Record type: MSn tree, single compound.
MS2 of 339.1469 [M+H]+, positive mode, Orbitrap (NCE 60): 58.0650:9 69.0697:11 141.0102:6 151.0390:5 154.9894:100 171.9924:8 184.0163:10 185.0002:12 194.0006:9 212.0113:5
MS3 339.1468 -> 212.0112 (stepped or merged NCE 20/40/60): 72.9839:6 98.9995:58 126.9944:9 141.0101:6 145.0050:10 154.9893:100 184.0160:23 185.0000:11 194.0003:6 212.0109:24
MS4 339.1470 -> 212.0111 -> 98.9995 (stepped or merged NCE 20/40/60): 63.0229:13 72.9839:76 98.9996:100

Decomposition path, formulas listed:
C17H24ClN2O3+ -(C8H17N)-> C9H7ClNO3+ -(C4H3NO3)-> C5H4Cl+
Molecular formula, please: C17H23ClN2O3
Give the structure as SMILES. CC(C)N(C(=O)COc1ccc(Cl)cc1C(N)=O)C1CCCC1
